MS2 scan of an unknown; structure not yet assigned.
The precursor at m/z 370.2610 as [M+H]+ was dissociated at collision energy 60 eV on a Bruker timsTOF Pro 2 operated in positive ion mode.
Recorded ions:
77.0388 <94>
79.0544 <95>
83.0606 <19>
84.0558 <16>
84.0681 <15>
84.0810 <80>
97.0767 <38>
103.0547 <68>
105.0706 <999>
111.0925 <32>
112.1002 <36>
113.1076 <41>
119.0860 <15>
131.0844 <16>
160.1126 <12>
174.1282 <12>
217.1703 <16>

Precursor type [M+H]+; M(neutral) = 370.2610 - 1.0073 = 369.2537 Da.
Note: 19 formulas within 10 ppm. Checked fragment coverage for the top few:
C18H32FN5O2 -0.8 ppm, 99%
C19H36N3O2P -2.1 ppm, 99%
C21H31N5O +2.3 ppm, 99%
C20H36ClN3O -2.6 ppm, 92%
C18H35N5OS -6.8 ppm, 99%
Fragment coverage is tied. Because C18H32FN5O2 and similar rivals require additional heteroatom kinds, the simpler C21H31N5O is chosen (+2.3 ppm; RDBE 9).
Working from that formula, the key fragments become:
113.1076 C6H13N2+, loss of C15H19N3O
112.1002 C6H12N2+, loss of C15H20N3O
111.0925 C6H11N2+, loss of C15H21N3O
105.0706 C8H9+, loss of C13H23N5O
103.0547 C8H7+, loss of C13H25N5O
97.0767 C5H9N2+, loss of C16H23N3O
84.0810 C5H10N+, loss of C16H22N4O
79.0544 C6H7+, loss of C15H25N5O
77.0388 C6H5+, loss of C15H27N5O; phenyl
Fragment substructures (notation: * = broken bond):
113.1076 *C(C)N1CCN(*)CC1
112.1002 *C(C)N1CCN(*)CC1
111.0925 *c1ccnn1C(C)C
105.0706 *Cc1cccc(C)c1
Everything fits 2-{4-[(3-methylphenyl)methyl]piperazin-1-yl}-N-[1-(propan-2-yl)-1H-pyrazol-5-yl]propanamide, C21H31N5O, SMILES Cc1cccc(CN2CCN(C(C)C(=O)Nc3ccnn3C(C)C)CC2)c1.
